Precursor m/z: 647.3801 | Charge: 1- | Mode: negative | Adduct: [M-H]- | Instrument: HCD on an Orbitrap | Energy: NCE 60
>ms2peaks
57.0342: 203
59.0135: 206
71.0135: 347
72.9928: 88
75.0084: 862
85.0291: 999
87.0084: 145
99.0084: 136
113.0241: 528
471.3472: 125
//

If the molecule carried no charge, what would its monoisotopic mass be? 648.3873. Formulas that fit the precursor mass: C36H56O10 (0.0 ppm), C30H52N10O4S (-3.1 ppm), C26H55ClF2N8O6 (-4.2 ppm), C33H59F2N2O4PS (-4.2 ppm); 189 CHNOPSFCl formulas within 5 ppm. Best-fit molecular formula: C36H56O10. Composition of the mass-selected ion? C36H55O10-. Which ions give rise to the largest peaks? 113.0241 C5H5O3-; 99.0084 C4H3O3-; 87.0084 C3H3O3-; 85.0291 C4H5O2-; 75.0084 C2H3O3-; 71.0135 C3H3O2-; 59.0135 C2H3O2-; 57.0342 C3H5O-. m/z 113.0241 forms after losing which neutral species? C31H50O7. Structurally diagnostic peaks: 113.0241 = hexuronic-acid or hexose ring fragment; 59.0135 = acetate or sugar cross-ring ion. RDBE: 9. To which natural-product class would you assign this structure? Terpenoids > Triterpenoids > Oleanane triterpenoids. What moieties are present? carboxylic acid; alcohol; glycoside. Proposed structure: CC1(C)CCC2(C(=O)O)CCC3(C)C(=CCC4C5(C)CCC(OC6OC(C(=O)O)C(O)C(O)C6O)C(C)(CO)C5CCC43C)C2C1. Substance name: Olean-12-en-28-oic acid, 3-(beta-D-glucopyranuronosyloxy)-23-hydroxy-, (3beta,5xi,9xi,18xi)-. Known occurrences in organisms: Hedera taurica, Hedera helix, Hedera canariensis, Climacoptera turcomanica, among others.
